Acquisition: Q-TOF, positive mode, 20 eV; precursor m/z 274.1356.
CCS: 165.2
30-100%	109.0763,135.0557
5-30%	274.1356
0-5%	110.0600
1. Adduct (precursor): [M+H]+
2. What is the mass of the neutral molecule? 273.1277
3. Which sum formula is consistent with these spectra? C15H16FN3O
4. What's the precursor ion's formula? C15H17FN3O+
5. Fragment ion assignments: 135.0557 C7H7N2O+; 109.0763 C6H9N2+
6. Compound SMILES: Cc1cnccc1NC(=O)NCCc1cccc(F)c1
7. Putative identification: 1-[2-(3-fluorophenyl)ethyl]-3-(3-methylpyridin-4-yl)urea
